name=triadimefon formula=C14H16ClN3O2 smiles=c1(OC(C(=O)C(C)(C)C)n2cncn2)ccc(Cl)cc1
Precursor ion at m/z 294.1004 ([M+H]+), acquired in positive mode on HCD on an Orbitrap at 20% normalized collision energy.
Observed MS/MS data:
strong (>30%): 69.070 [C5H9+] 197.073 [C11H14ClO+]
medium (5-30%): 57.070 [C4H9+] 115.075 [C6H11O2+] 129.010 [C6H6ClO+] 141.010 [C7H6ClO+] 294.101 [C14H17ClN3O2+]
weak (<5%): 41.039 [C3H5+] 43.018 155.026 225.068 [C12H14ClO2+]
